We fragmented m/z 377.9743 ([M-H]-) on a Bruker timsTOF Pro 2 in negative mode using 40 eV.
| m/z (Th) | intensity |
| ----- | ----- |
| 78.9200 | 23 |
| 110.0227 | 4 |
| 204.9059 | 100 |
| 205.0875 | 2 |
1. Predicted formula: C13H15BrClNO5
2. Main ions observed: 204.9059 C6H3BrClO-, 78.9200 Br-
3. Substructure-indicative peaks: 78.9200 = bromide
4. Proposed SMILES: OCC(NC(=O)C(C)Oc1ccc(Cl)cc1Br)C(=O)OC
